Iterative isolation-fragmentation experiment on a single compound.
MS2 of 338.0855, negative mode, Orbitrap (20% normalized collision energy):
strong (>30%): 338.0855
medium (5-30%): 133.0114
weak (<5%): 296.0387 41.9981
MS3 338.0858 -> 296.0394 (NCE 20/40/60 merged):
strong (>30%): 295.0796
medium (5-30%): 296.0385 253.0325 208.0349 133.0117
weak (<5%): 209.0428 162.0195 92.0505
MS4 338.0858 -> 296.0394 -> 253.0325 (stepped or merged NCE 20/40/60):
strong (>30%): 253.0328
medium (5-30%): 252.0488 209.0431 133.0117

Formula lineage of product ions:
C19H16NO3S- -(C3H6)-> C16H10NO3S- -(CHNO)-> C15H9O2S-
Which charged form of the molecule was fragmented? [M-H]-. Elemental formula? C19H17NO3S. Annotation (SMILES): CCCOC(=O)c1ccc(NC(=O)c2csc3ccccc23)cc1. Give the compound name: propyl 4-[(1-benzothien-3-ylcarbonyl)amino]benzoate.
